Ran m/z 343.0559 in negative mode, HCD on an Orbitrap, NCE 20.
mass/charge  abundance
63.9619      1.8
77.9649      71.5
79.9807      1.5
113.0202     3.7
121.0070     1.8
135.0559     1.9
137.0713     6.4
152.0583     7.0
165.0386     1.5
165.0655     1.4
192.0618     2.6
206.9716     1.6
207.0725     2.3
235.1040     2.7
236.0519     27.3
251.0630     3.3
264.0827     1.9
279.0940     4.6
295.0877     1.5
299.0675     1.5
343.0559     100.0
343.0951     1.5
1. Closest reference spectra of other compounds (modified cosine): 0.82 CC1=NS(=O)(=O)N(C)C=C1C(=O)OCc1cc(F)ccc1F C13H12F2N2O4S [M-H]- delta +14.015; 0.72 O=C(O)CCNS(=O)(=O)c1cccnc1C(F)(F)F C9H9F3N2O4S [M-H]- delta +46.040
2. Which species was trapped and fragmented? [M-H]-
3. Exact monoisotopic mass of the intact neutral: 344.0642
4. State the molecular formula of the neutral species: C14H14F2N2O4S
5. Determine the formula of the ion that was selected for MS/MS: C14H13F2N2O4S-
6. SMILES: CCN1C=C(C(=O)OCc2cc(F)cc(F)c2)C(C)=NS1(=O)=O
7. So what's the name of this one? 3,5-DIFLUOROBENZYL 2-ETHYL-5-METHYL-2H-1,2,6-THIADIAZINE-4-CARBOXYLATE 1,1-DIOXIDE
